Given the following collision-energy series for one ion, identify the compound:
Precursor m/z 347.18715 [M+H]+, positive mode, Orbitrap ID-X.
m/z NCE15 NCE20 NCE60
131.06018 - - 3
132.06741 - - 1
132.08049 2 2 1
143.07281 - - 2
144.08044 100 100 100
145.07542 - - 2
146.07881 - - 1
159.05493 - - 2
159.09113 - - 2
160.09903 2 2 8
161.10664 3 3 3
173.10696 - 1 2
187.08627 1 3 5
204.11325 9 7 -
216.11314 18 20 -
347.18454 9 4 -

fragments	216.11314 C12H14N3O+; 144.08044 C10H10N+
formula	C21H22N4O
smiles	CCn1cc(NC(=O)NCc2ccc3[nH]c(C)cc3c2)c2ccccc21
